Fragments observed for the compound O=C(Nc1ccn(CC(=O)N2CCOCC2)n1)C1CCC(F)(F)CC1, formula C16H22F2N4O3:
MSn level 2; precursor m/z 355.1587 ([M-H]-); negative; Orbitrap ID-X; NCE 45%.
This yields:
MODERATE: 94.029. INTENSE: 41.998 94.041 108.020 122.036 209.105 220.088 335.152.
